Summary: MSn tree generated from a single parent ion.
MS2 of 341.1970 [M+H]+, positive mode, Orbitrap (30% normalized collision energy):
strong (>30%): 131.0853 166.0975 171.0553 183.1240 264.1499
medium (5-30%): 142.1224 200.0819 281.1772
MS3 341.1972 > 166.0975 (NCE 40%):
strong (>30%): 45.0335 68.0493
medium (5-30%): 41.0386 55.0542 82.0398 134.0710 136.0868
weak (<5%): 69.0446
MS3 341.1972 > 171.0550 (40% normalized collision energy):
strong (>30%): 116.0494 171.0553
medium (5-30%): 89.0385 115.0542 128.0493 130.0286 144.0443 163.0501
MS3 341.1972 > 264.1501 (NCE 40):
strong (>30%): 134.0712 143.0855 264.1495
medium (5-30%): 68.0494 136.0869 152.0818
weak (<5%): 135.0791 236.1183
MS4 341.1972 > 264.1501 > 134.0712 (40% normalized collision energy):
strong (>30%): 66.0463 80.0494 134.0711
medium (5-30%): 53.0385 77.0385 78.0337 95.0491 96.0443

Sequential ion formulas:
C19H25N4O2+ -(C11H13NO)-> C8H12N3O+
Q: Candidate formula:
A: C19H24N4O2
Q: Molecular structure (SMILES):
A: COCc1nc2n(n1)CCCC2NC(=O)C(c1ccccc1)C1CC1
